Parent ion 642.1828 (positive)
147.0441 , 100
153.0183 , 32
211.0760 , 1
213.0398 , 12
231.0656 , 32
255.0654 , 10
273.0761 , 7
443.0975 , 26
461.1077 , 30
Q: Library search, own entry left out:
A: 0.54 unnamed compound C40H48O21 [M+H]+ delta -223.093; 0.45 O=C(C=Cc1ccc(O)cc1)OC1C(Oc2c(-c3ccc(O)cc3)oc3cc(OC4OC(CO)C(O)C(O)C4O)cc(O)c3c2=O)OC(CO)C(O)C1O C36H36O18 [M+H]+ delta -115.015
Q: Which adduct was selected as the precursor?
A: [M+NH4]+
Q: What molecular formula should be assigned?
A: C31H28O14
Q: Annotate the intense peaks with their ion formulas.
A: 461.1077 C22H21O11+, 443.0975 C22H19O10+, 231.0656 C13H11O4+, 153.0183 C7H5O4+, 147.0441 C9H7O2+
Q: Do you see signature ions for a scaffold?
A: 147.0441 = coumaroyl acylium
Q: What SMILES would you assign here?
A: O=C(C=Cc1ccc(O)cc1)OCC1OC(OC(=O)c2cc(O)c(O)c(O)c2)C(OC(=O)C=Cc2ccc(O)cc2)C(O)C1O
Q: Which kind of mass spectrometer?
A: Orbitrap ID-X
Q: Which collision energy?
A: NCE 20
